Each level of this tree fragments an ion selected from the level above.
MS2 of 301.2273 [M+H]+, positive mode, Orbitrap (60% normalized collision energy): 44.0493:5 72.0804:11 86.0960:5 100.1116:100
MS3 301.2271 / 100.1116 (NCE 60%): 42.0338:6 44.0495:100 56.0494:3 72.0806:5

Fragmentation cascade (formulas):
C19H29N2O+, minus C13H15NO gives C6H14N+
formula	C19H28N2O
smiles	CCN(CC)C(C)C(=O)Nc1c2c(cc3c1CCC3)CCC2
